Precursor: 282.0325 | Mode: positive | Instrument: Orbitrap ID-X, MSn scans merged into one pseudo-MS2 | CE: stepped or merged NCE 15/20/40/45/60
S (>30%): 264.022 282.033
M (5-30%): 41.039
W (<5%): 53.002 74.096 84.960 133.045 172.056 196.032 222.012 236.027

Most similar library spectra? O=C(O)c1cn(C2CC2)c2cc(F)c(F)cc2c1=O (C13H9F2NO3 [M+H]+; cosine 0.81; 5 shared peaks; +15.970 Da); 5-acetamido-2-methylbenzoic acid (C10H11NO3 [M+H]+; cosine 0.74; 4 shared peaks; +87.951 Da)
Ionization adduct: [M+H]+
What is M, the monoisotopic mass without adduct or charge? 281.0255
Formula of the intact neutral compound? C13H9ClFNO3
Annotated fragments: 264.022 C13H8ClFNO2+, 196.032 C10H8ClFN+, 41.039 C3H5+
Proposed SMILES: O=C(O)c1cn(C2CC2)c2cc(Cl)c(F)cc2c1=O
